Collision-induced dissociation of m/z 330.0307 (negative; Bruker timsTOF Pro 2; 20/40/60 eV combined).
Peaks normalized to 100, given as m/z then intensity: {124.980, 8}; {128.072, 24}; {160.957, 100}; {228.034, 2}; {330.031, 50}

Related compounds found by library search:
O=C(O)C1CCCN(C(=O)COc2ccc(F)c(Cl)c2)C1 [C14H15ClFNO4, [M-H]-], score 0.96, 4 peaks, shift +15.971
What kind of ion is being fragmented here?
[M-H]-
Formula:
C14H15Cl2NO4
Structure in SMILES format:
O=C(O)C1CCN(C(=O)COc2cc(Cl)cc(Cl)c2)CC1
